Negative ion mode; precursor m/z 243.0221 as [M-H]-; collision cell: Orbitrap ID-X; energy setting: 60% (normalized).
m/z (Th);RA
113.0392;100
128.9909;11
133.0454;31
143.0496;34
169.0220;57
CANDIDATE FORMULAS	C6H11Cl2FN4O (-0.1 ppm), C7H9ClN6S (-1.7 ppm), C10H10FO4P (-2.9 ppm), C11H10ClFO3 (-3.6 ppm); 14 CHNOPSFCl formulas within 5 ppm
FORMULA	C11H10ClFO3
PRECURSOR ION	C11H9ClFO3-
GROUPS	carboxylic acid, benzene ring, aryl fluoride, aryl chloride
SMILES	O=C(O)C1CCOC1c1ccc(Cl)c(F)c1
